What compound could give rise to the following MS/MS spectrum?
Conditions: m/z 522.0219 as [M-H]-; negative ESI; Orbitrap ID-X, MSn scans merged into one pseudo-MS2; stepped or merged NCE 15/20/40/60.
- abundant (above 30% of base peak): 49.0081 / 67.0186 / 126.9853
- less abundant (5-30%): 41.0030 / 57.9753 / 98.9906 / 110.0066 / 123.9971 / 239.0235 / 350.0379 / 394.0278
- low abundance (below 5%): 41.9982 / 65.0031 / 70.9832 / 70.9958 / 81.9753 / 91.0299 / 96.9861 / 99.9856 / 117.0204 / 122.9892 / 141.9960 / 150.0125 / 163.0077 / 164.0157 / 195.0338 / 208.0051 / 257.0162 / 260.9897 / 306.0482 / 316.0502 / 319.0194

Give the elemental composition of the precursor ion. C19H16N5O7S3-
Lost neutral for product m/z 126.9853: C14H13N5O5S2
Empirical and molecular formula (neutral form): C19H17N5O7S3
Rings/DBs: 14
Enter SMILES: CON=C(C(=O)NC1C(=O)N2C(C(=O)O)=C(CSC(=O)c3ccco3)CSC12)c1csc(N)n1
Identify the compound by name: Ceftiofur
